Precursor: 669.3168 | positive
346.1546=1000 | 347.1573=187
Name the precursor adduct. [2M+Na]+
Give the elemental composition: C19H21N3O2
MS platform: Bruker timsTOF Pro 2
CE: 40 eV
CCS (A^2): 244.6
